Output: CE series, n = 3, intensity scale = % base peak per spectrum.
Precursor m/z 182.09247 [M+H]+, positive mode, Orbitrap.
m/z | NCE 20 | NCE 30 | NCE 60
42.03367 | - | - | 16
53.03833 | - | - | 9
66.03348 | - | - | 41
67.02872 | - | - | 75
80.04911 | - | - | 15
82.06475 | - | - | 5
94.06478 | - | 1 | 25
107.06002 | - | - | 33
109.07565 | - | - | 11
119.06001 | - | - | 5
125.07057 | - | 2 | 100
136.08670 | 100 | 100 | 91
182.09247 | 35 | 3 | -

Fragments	136.08670 C7H10N3+, 109.07565 C6H9N2+, 107.06002 C6H7N2+, 42.03367 C2H4N+
Formula	C8H11N3O2
Smiles	C(Nc1nc(C)cc(C)n1)C(=O)O
